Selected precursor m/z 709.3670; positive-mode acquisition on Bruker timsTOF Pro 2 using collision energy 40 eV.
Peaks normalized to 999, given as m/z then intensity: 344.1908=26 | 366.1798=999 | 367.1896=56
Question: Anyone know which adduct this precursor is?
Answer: [2M+Na]+
Question: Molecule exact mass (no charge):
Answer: 343.1896
Question: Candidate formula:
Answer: C19H25N3O3
Question: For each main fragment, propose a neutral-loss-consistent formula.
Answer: 366.1798 C19H25N3NaO3+
